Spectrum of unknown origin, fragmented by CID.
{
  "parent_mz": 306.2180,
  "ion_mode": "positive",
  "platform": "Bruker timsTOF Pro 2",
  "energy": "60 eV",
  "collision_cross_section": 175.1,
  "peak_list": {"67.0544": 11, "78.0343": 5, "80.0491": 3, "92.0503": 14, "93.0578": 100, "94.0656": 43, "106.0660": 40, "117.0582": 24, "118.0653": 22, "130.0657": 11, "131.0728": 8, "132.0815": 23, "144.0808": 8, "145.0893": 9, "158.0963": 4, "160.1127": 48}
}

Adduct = [M+H]+
Formula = C17H27N3O2
Smiles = N(C(=O)NC(CO)C(C)C)C(c1ccccn1)C1CCCC1
